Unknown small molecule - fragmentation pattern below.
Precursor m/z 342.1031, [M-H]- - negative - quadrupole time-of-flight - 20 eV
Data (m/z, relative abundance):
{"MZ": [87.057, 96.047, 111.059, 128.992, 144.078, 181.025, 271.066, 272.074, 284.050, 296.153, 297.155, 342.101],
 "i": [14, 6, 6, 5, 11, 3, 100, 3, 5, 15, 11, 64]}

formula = C15H19ClFN3O3
smiles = CCNC(=O)NC(=O)CNC1CCOC1c1ccc(Cl)c(F)c1
name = 1-(2-{[2-(4-chloro-3-fluorophenyl)oxolan-3-yl]amino}acetyl)-3-ethylurea
